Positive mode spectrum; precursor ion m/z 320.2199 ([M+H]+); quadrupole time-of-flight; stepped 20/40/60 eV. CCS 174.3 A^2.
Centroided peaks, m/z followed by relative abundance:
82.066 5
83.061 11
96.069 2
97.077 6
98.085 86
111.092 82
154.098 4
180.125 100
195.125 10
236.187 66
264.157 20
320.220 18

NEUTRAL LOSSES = C4H8 (butene) to 264.157
FORMULA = C15H25N7O
SMILES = Cc1noc(C2CN(Cc3ncnn3C(C)(C)C)CCN2C)n1
